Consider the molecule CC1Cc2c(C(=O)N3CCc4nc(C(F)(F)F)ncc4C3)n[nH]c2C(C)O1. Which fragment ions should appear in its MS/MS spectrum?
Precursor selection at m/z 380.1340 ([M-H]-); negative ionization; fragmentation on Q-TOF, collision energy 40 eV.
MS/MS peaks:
107.062:10 147.017:6 160.052:5 173.034:7 175.049:43 185.033:42 200.044:13 202.060:24 228.039:9 293.102:7 309.096:13 318.097:100 319.094:13 336.108:5 362.122:16 363.111:7
